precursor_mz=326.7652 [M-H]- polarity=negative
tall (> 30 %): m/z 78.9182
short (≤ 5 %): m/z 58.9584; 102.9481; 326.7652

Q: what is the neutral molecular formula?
C6H3Br3O
Give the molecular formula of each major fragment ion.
78.9182 Br-
Identify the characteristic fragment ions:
78.9182 = bromide
Structural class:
Benzenoids / Phenols
Which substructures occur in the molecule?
phenol, benzene ring, aryl bromide
Structural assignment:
Oc1c(Br)cc(Br)cc1Br
Any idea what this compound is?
2,4,6-tribromophenol
Which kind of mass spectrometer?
Orbitrap ID-X
CE:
60% (normalized)
